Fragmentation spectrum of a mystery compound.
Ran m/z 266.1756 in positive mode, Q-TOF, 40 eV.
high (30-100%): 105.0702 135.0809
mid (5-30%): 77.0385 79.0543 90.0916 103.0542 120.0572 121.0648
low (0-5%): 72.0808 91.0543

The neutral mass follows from [M+H]+ as 266.1756 - 1.0073 = 265.1683 Da.
8 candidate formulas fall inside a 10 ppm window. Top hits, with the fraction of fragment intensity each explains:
C15H23NO3 +2.0 ppm, 100%
C9H24N5O2P +5.9 ppm, 9%
C13H20FN5 -7.4 ppm, 37%
C8H20FN7O2 +7.8 ppm, 58%
Fragment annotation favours C15H23NO3, with a +2.0 ppm error and RDBE of 5.
Assigned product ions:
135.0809 C9H11O+, loss of C6H13NO2
121.0648 C8H9O+, loss of C7H15NO2
120.0572 C8H8O+, loss of C7H16NO2
105.0702 C8H9+, loss of C7H15NO3
103.0542 C8H7+, loss of C7H17NO3
91.0543 C7H7+, loss of C8H17NO3; benzyl/tropylium
90.0916 C4H12NO+, loss of C11H12O2
79.0543 C6H7+, loss of C9H17NO3
77.0385 C6H5+, loss of C9H19NO3; phenyl
Portions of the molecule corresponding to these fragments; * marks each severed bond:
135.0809 *C(C)c1cccc(OC)c1
105.0702 *c1cccc(C(*)C)c1
103.0542 *c1cccc(C(*)C)c1
90.0916 *NC(CC)CO
Solution: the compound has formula C15H23NO3 and SMILES CCC(CO)NC(=O)CC(C)c1cccc(OC)c1.
